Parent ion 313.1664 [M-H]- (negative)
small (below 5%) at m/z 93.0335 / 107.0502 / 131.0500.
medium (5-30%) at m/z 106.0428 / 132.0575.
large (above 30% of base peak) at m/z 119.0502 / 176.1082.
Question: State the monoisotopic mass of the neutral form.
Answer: 314.1743
Question: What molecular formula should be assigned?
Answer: C17H22N4O2
Question: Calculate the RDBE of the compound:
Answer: 9
Question: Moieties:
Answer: phenol; urea; benzene ring; piperidine; pyrazole
Question: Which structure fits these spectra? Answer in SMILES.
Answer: c1cc(O)ccc1C1CCN(C(=O)NCc2c[nH]nc2C)CC1
Question: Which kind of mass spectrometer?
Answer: Bruker timsTOF Pro 2
Question: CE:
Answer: 60 eV
Question: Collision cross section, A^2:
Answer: 171.0
